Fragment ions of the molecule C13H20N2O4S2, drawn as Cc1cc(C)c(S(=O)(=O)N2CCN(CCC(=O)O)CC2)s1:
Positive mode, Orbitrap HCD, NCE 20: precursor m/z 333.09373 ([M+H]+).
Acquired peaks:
**s >30%** 273.07263	333.09341
**m 5-30%** 99.09148	113.10712	179.04845	221.05913
**w <5%** 111.02601	115.06263	125.04172	157.09697	158.10486	174.98834
